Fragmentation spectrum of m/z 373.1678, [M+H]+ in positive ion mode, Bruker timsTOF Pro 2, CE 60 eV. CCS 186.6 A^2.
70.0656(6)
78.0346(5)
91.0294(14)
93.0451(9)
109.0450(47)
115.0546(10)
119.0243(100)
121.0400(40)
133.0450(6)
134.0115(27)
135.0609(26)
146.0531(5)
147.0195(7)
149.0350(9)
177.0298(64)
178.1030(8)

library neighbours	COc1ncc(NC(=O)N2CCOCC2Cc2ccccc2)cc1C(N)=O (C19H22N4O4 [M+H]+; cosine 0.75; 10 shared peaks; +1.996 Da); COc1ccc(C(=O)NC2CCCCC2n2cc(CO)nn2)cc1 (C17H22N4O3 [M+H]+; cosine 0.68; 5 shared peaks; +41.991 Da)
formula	C19H21FN4O3
diagnostic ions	109.0450 = fluorobenzyl
smiles	COc1ncc(NC(=O)N2CCCC2Cc2cccc(F)c2)cc1C(N)=O
